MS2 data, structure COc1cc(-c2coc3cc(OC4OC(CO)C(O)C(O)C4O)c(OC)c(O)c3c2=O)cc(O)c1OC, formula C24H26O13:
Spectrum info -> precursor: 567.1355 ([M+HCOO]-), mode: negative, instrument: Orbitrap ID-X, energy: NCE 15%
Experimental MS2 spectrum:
[359.076] 58
[401.087] 2
[521.129] 100
